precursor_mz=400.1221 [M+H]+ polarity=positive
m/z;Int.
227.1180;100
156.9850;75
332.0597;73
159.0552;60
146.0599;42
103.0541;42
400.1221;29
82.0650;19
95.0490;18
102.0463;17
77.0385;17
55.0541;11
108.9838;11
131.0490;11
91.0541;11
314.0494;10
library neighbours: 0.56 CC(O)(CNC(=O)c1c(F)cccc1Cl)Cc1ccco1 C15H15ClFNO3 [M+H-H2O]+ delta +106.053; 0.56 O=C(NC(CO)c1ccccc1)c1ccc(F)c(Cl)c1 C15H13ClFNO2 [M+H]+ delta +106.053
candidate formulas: C21H19ClFN3O2 (-0.4 ppm), C22H17N5OS (-1.4 ppm), C22H23ClNO2P (-1.7 ppm), C13H16F2N9O2P (+3.9 ppm), C22H14FN5O2 (+4.2 ppm); 76 CHNOPSFCl formulas within 5 ppm
formula: C21H19ClFN3O2
fragments: 332.0597 C16H12ClFN3O2+, 227.1180 C14H15N2O+, 159.0552 C9H7N2O+, 156.9850 C7H3ClFO+, 77.0385 C6H5+
diagnostic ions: 77.0385 = phenyl
smiles: O=C(NCc1nn(C2CCCC2)c(=O)c2ccccc12)c1c(F)cccc1Cl
instrument: Orbitrap ID-X, MSn scans merged into one pseudo-MS2
collision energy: merged NCE 20/30/40/60
